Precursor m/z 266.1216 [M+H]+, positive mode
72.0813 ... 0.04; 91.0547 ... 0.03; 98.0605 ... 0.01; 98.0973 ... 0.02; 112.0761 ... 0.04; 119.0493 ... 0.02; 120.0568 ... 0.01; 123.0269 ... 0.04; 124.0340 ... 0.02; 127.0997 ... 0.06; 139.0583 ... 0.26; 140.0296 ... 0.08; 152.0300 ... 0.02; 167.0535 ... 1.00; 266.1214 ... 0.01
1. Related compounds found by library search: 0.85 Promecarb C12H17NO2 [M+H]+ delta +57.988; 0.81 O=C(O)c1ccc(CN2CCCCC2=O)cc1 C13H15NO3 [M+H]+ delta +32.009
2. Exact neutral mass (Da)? 265.1136
3. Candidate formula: C14H19NO2S
4. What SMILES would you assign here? CSc1ccc(OC(C)C(=O)NC2CC2C)cc1
5. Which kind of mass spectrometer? Bruker timsTOF Pro 2
6. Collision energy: 20 eV
7. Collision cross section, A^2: 245.6
